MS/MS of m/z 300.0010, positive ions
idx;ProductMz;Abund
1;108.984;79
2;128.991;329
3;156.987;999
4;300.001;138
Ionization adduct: [M+H]+. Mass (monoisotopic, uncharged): 298.9932. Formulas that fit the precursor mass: C7H10Cl2F3NO4 (-0.6 ppm), C8H10FNO6S2 (+1.2 ppm), C11H7ClFN3O2S (+1.9 ppm), C9H12ClFNO3PS (-3.6 ppm), C13H6N3O2PS (+6.3 ppm); 54 CHNOPSFCl formulas within 10 ppm. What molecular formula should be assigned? C11H7ClFN3O2S. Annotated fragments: 128.991 C6H3ClF+, 108.984 C6H2Cl+. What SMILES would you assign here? NC(=O)c1cnc(NC(=O)c2ccc(F)cc2Cl)s1. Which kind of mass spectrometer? Bruker timsTOF Pro 2. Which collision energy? 20/40/60 eV combined. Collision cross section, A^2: 160.9.
